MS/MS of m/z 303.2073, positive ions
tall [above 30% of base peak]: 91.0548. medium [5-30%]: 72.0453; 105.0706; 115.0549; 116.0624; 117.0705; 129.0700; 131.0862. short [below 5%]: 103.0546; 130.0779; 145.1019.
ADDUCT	[M+H]+
FORMULA	C18H26N2O2
PRECURSOR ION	C18H27N2O2+
FRAGMENTS	131.0862 C10H11+; 117.0705 C9H9+; 91.0548 C7H7+
SMILES	CC(=O)NCCC(=O)N1CCCC1C(CC)c1ccccc1
INSTRUMENT	Bruker timsTOF Pro 2
COLLISION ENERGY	60 eV
CCS	168.3
